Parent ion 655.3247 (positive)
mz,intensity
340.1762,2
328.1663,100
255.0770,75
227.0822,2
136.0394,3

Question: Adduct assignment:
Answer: [2M+H]+
Question: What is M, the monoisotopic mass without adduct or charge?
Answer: 327.1583
Question: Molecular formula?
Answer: C18H21N3O3
Question: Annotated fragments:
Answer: 328.1663 C18H22N3O3+, 255.0770 C14H11N2O3+, 136.0394 C7H6NO2+
Question: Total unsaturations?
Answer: 10
Question: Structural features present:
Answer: amide, methoxy, benzene ring, pyridine
Question: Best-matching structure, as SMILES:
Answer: CCN(CC)C(=O)c1cccc(NC(=O)c2ccc(OC)nc2)c1
Question: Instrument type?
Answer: Bruker timsTOF Pro 2
Question: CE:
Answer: stepped 20/40/60 eV
Question: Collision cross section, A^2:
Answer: 253.0
